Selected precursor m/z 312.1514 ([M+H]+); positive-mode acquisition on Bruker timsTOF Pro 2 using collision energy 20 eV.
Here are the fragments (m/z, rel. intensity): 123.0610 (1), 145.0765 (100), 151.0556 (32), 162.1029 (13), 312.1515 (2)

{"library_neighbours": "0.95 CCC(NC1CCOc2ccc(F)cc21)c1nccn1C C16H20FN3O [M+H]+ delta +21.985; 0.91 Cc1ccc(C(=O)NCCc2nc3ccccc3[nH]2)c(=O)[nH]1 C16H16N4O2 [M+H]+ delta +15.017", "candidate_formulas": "C18H18FN3O (+2.4 ppm), C16H23FNO2P (-3.0 ppm), C11H23FN3O4P (+10.0 ppm); 28 CHNOPSFCl formulas within 10 ppm", "formula": "C18H18FN3O", "groups": "secondary amine; benzene ring; pyridine; imidazole; aryl fluoride", "smiles": "CC(NC1CCOc2ccc(F)cc21)c1cn2ccccc2n1"}
